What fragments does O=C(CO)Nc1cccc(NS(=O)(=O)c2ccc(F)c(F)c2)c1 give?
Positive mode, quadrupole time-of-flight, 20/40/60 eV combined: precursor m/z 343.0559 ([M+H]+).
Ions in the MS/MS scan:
strong (>30%): 80.0494 108.0682 147.0558 285.0510 343.0560
medium (5-30%): 92.0493 107.0605 108.0444
